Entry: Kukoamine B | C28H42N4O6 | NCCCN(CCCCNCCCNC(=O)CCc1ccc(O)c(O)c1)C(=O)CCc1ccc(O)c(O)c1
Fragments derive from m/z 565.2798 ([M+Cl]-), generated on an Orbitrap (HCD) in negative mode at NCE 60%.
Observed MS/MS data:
5-30%: 58.029 109.029 163.039 228.171 243.218 [C12H27N4O-] 407.265 [C21H35N4O4-]
above 30% of base peak: 115.087 121.029 365.254 [C19H33N4O3-]
